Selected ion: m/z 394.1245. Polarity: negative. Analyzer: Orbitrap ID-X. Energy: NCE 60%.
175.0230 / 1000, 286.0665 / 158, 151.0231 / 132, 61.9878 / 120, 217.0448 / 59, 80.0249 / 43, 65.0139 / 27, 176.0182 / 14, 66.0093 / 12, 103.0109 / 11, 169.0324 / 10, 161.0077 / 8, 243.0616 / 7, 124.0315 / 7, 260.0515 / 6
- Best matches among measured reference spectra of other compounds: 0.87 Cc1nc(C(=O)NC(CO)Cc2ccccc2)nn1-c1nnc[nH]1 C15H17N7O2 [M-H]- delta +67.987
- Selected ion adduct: [M-H]-
- what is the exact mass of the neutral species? 395.1318
- Which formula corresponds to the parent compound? C16H16F3N7O2
- Assign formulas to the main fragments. 286.0665 C9H7F3N7O-, 217.0448 C6H4F3N6-, 80.0249 C3H2N3-
- What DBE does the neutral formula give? 11
- Predicted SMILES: n1c(C(=O)NC(CO)Cc2ccccc2)nn(-c2n[nH]c(C(F)(F)F)n2)c1C
